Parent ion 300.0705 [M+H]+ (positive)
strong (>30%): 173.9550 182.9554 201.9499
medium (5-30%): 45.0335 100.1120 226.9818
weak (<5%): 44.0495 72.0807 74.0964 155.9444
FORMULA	C12H18BrN3O
NEUTRAL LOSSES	C4H11N (diethylamine) to 226.9818
SMILES	CCN(CC)CCNC(=O)c1ccc(Br)cn1
INSTRUMENT	Orbitrap ID-X
COLLISION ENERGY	NCE 60
